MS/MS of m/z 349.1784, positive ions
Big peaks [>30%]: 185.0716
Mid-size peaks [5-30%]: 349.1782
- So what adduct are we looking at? [M+H]+
- Give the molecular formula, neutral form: C19H20N6O
- Fragment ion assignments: 185.0716 C11H9N2O+
- Structure, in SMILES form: Cn1cc(C(=O)N2CCN(c3cnccn3)CC2)c(-c2ccccc2)n1
- Instrument: Bruker timsTOF Pro 2
- Which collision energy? 20 eV
- Collision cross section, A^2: 175.1
